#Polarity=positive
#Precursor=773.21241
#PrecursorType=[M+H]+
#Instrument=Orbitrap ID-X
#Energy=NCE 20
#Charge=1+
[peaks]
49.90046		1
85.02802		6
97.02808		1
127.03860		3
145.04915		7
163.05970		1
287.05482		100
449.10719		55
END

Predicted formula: C33H40O21. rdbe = 14. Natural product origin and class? Shikimates and Phenylpropanoids; Flavonoids; Flavonols. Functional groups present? phenol, alcohol, glycoside, benzene ring. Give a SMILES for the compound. O=c1c(OC2OC(CO)C(O)C(O)C2OC2OC(CO)C(O)C(O)C2O)c(-c2ccc(O)cc2)oc2cc(OC3OC(CO)C(O)C(O)C3O)cc(O)c12. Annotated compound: Kaempferol 3-sophoroside-7-glucoside.
